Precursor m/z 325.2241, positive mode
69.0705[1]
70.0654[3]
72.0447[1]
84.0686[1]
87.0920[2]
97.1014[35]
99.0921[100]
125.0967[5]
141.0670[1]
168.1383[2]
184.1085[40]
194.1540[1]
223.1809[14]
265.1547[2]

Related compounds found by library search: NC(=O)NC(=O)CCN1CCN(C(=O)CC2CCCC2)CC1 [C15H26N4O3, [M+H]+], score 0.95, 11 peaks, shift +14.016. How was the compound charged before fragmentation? [M+H]+. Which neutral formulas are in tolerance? C16H28N4O3 (+2.1 ppm), C10H29N8O2P (+5.3 ppm), C15H32O7 (+6.2 ppm), C16H28F4N2 (-6.3 ppm), C13H32N4O3S (-8.3 ppm); 16 CHNOPSFCl formulas within 10 ppm. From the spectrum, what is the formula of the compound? C16H28N4O3. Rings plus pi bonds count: 5. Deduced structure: NC(=O)NC(=O)CCN1CCN(C(=O)CC2CCCCC2)CC1. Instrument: Bruker timsTOF Pro 2. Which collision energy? 40 eV. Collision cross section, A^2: 190.4.
